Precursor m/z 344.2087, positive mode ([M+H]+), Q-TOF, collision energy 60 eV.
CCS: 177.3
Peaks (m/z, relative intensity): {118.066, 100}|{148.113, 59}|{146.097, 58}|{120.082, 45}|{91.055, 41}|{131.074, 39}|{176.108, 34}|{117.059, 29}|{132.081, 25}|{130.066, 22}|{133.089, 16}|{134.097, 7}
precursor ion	C18H26N5O2+
fragments	148.113 C10H14N+, 146.097 C10H12N+, 118.066 C8H8N+
formula	C18H25N5O2
rdbe	9
smiles	c1ccc(N2CCOCC2)c(CNCC2CCC(c3ncn[nH]3)O2)c1
